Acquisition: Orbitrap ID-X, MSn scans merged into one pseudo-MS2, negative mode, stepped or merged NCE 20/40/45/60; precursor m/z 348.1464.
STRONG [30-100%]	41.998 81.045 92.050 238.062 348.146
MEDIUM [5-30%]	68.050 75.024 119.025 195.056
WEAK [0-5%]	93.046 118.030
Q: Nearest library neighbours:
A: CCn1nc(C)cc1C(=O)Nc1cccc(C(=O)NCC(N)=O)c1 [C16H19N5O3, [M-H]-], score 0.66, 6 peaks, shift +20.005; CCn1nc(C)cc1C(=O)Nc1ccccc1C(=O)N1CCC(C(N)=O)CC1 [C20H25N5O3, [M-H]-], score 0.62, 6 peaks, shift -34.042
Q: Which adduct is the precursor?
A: [M-H]-
Q: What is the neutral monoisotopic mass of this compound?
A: 349.1539
Q: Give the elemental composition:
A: C19H19N5O2
Q: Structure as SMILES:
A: O=C(Nc1ccccn1)c1cccc(NC(=O)c2cc(C)nn2CC)c1
